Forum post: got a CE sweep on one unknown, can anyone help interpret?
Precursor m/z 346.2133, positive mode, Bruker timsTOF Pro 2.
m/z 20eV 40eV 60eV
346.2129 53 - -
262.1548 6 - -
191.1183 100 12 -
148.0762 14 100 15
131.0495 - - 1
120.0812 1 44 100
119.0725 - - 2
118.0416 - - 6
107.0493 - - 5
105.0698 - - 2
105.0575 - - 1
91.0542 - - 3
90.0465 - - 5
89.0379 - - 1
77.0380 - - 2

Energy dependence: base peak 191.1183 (C11H15N2O+) at low CE -> 120.0812 (C8H10N+) at high CE.
Question: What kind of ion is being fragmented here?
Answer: [M+H]+
Question: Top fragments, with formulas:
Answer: 191.1183 C11H15N2O+; 148.0762 C9H10NO+; 120.0812 C8H10N+
Question: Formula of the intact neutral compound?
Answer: C19H27N3O3
Question: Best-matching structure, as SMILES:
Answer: CNC(=O)c1ccc(CN(C)CC(=O)N2CCOCC2C2CC2)cc1
